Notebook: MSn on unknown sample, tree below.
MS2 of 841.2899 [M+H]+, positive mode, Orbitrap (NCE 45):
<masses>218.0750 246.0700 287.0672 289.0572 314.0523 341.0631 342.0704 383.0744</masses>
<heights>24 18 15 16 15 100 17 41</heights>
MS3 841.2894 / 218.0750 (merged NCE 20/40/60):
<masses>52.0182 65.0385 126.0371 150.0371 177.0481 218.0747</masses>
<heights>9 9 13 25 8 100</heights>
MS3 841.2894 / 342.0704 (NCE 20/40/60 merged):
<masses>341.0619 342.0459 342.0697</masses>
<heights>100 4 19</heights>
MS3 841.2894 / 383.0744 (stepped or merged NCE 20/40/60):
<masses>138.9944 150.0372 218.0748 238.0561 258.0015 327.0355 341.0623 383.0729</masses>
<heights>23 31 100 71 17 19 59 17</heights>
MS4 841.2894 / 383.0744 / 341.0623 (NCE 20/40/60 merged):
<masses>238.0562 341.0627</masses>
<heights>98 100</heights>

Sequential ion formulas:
C42H46ClN8O7S+, minus C31H34ClN5O7 gives C11H12N3S+
Deduce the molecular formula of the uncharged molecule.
C42H45ClN8O7S
Structure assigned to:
dBET6
SMILES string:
Cc1sc2c(c1C)C(c1ccc(Cl)cc1)=NC(CC(=O)NCCCCCCCCNC(=O)COc1cccc3c1C(=O)N(C1CCC(=O)NC1=O)C3=O)c1nnc(C)n1-2
